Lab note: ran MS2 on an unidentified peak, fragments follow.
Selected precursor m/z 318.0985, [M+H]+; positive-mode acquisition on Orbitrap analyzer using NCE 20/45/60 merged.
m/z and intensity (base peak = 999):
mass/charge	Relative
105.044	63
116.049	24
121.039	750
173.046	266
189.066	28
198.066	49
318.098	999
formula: C17H11N5O2
groups: benzene ring; pyridine
smiles: O=c1ccn(-c2ccccc2)nc1-c1nc(-c2ccncc2)no1
